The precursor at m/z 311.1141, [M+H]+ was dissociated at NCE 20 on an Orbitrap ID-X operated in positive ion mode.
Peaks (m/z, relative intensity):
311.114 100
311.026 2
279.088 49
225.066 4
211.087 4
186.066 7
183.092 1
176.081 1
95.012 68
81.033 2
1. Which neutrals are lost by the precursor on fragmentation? CH4O (methanol) to 279.088
2. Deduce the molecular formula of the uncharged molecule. C16H14N4O3
3. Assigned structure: COCc1nc2ccccc2n1Cc1noc(-c2ccco2)n1
